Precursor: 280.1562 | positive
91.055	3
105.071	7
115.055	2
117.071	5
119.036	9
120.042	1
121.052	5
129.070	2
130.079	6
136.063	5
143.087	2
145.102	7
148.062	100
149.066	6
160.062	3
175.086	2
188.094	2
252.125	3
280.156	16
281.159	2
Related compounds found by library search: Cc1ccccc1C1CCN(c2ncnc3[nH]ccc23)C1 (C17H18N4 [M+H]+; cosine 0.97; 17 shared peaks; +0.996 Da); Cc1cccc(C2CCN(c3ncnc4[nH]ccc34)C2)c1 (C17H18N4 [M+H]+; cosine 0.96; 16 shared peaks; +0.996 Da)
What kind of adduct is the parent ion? [M+H]+
Formula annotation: C16H17N5
For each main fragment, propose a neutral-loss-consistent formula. 148.062 C6H6N5+, 145.102 C11H13+, 130.079 C10H10+, 119.036 C5H3N4+, 105.071 C8H9+
Annotated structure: Cc1ccccc1C1CCN(c2ncnc3nc[nH]c23)C1
Which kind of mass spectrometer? Bruker timsTOF Pro 2
CE: 40 eV
CCS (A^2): 168.7
